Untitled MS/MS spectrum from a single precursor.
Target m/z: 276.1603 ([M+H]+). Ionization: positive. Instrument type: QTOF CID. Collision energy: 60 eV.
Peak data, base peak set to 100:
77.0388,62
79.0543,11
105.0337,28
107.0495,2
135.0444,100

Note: [M+H]+ assumed; M = 276.1603 - 1.0073 = 275.1530 Da.
Only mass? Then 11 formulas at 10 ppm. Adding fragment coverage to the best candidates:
C9H21N7OS +0.7 ppm, 86%
C16H21NO3 +3.2 ppm, 100%
C14H18FN5 -5.8 ppm, 51%
C11H22ClN5O +6.3 ppm, 55%
C10H22N5O2P +6.9 ppm, 37%
Highest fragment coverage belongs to C16H21NO3, which deviates by +3.2 ppm and has RDBE 7.
Assign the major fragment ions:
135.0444 C8H7O2+, loss of C8H15NO; methylenedioxybenzyl or methoxybenzoyl
105.0337 C7H5O+, loss of C9H17NO2
79.0543 C6H7+, loss of C10H15NO3
77.0388 C6H5+, loss of C10H17NO3; phenyl
Pretty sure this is N-[(1,3-dioxaindan-5-yl)methyl]-7,7-dimethyl-2-oxabicyclo[3.2.0]heptan-6-amine, C16H21NO3, SMILES C1COC2C1C(NCc1ccc3c(c1)OCO3)C2(C)C.
